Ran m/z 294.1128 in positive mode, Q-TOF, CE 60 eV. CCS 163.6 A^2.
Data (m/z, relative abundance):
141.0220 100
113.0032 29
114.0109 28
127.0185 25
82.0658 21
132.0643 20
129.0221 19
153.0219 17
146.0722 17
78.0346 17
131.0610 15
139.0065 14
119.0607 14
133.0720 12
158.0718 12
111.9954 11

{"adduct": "[M+H]+", "formula": "C13H16ClN5O", "smiles": "Cc1noc(C2CN(c3ccncc3Cl)CCN2C)n1", "name": "4-(3-chloropyridin-4-yl)-1-methyl-2-(3-methyl-1,2,4-oxadiazol-5-yl)piperazine"}
